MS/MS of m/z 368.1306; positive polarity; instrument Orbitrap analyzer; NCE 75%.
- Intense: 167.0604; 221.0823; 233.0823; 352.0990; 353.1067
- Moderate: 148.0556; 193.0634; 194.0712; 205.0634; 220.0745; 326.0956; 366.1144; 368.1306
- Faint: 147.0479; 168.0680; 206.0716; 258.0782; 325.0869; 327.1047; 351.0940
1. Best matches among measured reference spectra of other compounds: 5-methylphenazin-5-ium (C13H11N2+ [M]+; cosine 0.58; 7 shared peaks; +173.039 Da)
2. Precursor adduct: [M+H]+
3. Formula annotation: C22H14FN5
4. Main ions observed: 353.1067 C21H12FN5+, 352.0990 C21H11FN5+, 221.0823 C13H9N4+, 220.0745 C13H8N4+, 148.0556 C9H7FN+
5. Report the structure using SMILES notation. Cc1[nH]c2ccc(F)cc2c1-c1nc2c3cccnc3c3ncccc3c2[nH]1
